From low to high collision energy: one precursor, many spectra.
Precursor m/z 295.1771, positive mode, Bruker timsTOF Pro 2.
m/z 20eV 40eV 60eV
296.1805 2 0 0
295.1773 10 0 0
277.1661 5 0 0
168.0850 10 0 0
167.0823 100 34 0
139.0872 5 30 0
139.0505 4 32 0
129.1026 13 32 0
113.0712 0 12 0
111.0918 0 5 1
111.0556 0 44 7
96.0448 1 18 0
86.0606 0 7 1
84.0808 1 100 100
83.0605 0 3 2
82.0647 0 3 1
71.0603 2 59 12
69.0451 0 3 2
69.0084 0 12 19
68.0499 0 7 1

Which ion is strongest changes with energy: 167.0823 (C8H11N2O2+) at the low end, 84.0808 (C5H10N+) at the high end.
ADDUCT: [M+H]+
FRAGMENTS: 167.0823 C8H11N2O2+, 139.0872 C7H11N2O+, 139.0505 C6H7N2O2+, 129.1026 C6H13N2O+, 113.0712 C5H9N2O+, 111.0556 C5H7N2O+, 96.0448 C5H6NO+, 84.0808 C5H10N+
FORMULA: C14H22N4O3
SMILES: CCc1noc(CCCC(=O)NC2CCCCNC2=O)n1
